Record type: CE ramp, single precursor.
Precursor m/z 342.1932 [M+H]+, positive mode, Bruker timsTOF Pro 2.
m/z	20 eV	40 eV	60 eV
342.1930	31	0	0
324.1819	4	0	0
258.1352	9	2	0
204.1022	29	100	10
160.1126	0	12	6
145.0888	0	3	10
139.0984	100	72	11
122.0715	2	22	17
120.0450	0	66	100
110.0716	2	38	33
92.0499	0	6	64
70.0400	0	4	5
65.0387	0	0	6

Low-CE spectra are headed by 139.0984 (C6H11N4+); high-CE spectra are headed by 120.0450 (C7H6NO+).
Which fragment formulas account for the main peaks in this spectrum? 204.1022 C12H14NO2+; 160.1126 C11H14N+; 139.0984 C6H11N4+; 122.0715 C6H8N3+; 120.0450 C7H6NO+; 110.0716 C5H8N3+; 92.0499 C6H6N+
Q: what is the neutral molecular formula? C18H23N5O2
Identify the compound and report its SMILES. CC(C)(C)C(=O)Nc1ccccc1C(=O)NCc1nncn1C1CC1
